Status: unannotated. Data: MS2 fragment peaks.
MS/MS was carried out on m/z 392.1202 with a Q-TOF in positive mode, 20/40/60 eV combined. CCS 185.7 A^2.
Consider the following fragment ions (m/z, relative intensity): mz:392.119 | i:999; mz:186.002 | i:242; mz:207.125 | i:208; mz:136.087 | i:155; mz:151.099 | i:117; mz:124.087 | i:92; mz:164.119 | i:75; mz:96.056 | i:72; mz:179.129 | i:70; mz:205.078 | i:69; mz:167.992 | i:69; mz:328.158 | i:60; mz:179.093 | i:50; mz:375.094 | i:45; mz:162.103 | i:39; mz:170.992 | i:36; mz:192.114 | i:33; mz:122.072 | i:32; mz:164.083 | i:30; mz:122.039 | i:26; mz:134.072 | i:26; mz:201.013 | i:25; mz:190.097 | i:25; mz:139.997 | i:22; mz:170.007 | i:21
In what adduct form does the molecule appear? [M+H]+
Formula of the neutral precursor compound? C17H18FN5O3S
Tentative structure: CCn1nccc1N1CCCC(NS(=O)(=O)c2cccc(F)c2C#N)C1=O
